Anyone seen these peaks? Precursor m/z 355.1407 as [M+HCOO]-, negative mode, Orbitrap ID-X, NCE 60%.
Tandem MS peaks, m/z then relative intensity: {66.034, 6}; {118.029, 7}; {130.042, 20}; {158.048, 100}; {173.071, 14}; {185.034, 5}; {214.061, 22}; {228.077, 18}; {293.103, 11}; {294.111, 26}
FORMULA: C17H18N4O2
NAME: 3-(4-methoxyphenyl)-N-[2-(1H-pyrrol-1-yl)ethyl]-1H-pyrazole-4-carboxamide
SMILES: COc1ccc(-c2[nH]ncc2C(=O)NCCn2cccc2)cc1
